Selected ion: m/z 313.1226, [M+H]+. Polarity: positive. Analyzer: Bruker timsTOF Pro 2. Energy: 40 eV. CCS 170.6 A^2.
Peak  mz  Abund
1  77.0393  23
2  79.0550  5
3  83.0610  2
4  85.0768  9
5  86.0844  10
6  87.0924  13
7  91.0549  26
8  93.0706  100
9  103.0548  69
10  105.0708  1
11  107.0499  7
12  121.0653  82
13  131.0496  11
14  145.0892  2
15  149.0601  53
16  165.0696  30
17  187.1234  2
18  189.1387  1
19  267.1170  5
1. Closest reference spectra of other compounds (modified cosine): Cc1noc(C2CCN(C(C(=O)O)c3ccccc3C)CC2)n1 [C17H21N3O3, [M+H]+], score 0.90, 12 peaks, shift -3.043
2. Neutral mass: 312.1144
3. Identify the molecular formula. C14H20N2O4S
4. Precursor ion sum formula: C14H21N2O4S+
5. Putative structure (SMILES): Cc1ccccc1C(C(=O)O)N1CCN(S(C)(=O)=O)CC1
